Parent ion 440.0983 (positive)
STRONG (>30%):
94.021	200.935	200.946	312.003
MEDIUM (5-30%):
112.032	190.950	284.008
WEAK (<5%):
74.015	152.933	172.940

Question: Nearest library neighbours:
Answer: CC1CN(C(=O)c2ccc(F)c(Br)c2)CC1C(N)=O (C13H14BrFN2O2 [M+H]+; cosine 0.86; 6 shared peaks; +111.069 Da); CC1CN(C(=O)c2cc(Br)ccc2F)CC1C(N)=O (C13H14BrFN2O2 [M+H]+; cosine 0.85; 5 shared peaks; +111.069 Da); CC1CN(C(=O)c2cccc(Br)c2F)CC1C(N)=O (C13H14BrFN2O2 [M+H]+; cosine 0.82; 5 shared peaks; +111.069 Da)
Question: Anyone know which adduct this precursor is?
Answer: [M+H]+
Question: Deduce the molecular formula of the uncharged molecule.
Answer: C19H23BrFN3O3
Question: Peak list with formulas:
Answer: 312.003 C13H12BrFNO2+; 284.008 C12H12BrFNO+; 200.935 C7H3BrFO+; 172.940 C6H3BrF+; 94.021 C6H3F+
Question: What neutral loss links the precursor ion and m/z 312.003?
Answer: C6H12N2O
Question: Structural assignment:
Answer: CC1CCNC(=O)C1NC(=O)C1CCCCN1C(=O)c1ccc(Br)c(F)c1
Question: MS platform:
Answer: Orbitrap ID-X, MSn scans merged into one pseudo-MS2
Question: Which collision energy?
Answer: stepped or merged NCE 15/20/40/60
